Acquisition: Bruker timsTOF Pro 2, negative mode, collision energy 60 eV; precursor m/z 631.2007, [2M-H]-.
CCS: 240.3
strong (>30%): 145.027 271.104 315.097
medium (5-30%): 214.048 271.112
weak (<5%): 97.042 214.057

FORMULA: C14H15F3N2O3
SMILES: C(=O)(O)CN1CCN(C(=O)c2cccc(C(F)(F)F)c2)CC1
